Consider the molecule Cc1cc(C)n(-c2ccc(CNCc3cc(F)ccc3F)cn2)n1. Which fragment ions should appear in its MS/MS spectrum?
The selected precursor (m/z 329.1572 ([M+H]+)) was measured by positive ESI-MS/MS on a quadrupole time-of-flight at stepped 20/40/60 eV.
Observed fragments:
92.0506:7[C6H6N+] 127.0367:7[C7H5F2+] 130.0661:3 131.0736:4 159.0926:16 173.0955:6[C10H11N3+] 174.1032:8[C10H12N3+] 186.1032:3[C11H12N3+] 187.1110:4[C11H13N3+] 188.1188:50[C11H14N3+] 201.1142:7[C11H13N4+] 329.1579:100[C18H19F2N4+]
Ion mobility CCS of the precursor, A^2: 174.9
